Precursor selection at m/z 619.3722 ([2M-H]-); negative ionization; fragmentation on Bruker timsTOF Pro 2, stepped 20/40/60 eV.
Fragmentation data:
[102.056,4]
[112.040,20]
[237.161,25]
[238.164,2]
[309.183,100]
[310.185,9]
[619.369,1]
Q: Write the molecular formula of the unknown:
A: C16H26N2O4
Q: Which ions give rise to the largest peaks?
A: 309.183 C16H25N2O4-; 237.161 C13H21N2O2-; 112.040 C5H6NO2-; 102.056 C4H8NO2-
Q: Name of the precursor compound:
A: 3-{N-methyl-1-[1-(4-methylcyclohexyl)-5-oxopyrrolidin-3-yl]formamido}propanoic acid
Q: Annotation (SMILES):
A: CC1CCC(N2CC(C(=O)N(C)CCC(=O)O)CC2=O)CC1
